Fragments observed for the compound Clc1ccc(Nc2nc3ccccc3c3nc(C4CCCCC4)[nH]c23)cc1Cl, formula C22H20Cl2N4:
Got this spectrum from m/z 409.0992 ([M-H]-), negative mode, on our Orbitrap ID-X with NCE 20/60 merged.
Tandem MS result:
strong (>30%): 409.0975
medium (5-30%): 337.1437
weak (<5%): 265.1444 294.0892 340.0270 365.0333 373.1207
